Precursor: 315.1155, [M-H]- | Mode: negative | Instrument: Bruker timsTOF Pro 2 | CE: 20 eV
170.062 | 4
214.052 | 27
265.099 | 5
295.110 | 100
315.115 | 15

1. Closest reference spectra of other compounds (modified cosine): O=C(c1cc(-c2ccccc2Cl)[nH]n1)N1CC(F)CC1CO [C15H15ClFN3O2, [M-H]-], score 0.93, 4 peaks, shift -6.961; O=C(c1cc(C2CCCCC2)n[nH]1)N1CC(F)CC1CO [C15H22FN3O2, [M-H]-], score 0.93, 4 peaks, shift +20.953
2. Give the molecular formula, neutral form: C17H17FN2O3
3. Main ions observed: 295.110 C17H15N2O3-, 170.062 C11H8NO-
4. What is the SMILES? O=C(c1ccc(-c2ccccc2)[nH]c1=O)N1CC(F)CC1CO
